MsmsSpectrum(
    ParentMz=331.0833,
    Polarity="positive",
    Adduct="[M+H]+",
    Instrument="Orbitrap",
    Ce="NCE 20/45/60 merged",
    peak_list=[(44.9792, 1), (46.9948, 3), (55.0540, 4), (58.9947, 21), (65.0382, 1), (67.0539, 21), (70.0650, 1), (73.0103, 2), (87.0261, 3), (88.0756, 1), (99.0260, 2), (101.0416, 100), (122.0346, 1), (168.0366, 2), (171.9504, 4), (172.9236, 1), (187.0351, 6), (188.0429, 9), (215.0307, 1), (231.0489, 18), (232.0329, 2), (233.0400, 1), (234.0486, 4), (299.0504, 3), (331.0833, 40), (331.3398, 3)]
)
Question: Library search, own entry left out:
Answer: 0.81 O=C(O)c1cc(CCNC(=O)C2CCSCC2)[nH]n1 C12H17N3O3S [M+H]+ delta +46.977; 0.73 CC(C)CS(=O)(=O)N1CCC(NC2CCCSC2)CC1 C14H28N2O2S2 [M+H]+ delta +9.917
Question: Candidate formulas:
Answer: C13H13F3N4OS (-0.6 ppm), C13H19ClF3O2P (-0.9 ppm), C16H15N2O4P (-2.8 ppm), C14H14F3N2O2P (+4.6 ppm), C13H11ClN8O (+4.8 ppm); 43 CHNOPSFCl formulas within 5 ppm
Question: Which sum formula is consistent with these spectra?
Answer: C13H13F3N4OS
Question: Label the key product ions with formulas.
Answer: 231.0489 C8H6F3N4O+; 188.0429 C7H5F3N3+; 101.0416 C5H9S+; 67.0539 C5H7+; 58.9947 C2H3S+
Question: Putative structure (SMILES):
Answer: c1cn2c(C(F)(F)F)nc(C(=O)NC3CCCSC3)c2cn1
